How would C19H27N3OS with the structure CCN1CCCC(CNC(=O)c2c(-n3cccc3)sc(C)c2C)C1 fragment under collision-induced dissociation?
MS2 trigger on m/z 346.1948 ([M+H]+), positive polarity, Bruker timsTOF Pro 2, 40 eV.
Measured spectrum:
126.1288[2]; 143.0738[3]; 176.0540[44]; 178.0507[3]; 204.0487[100]; 206.0464[6]
